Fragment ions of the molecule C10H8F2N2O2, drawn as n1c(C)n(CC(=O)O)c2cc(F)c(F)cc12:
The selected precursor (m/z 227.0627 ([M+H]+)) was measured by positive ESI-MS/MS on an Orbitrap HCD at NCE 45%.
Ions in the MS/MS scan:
128.0305 ... 0.10
139.0091 ... 0.02
142.0462 ... 0.12
154.0453 ... 0.02
157.0571 ... 0.03
167.0416 ... 0.65 [C8H5F2N2+]
168.0493 ... 0.62 [C8H6F2N2+]
169.0572 ... 0.16 [C8H7F2N2+]
177.0656 ... 0.03
181.0572 ... 1.00 [C9H7F2N2+]
182.0651 ... 0.57 [C9H8F2N2+]
183.0730 ... 0.07 [C9H9F2N2+]
187.0502 ... 0.02 [C10H7N2O2+]
207.0564 ... 0.07 [C10H8FN2O2+]
209.0521 ... 0.10 [C10H7F2N2O+]
227.0627 ... 0.80 [C10H9F2N2O2+]
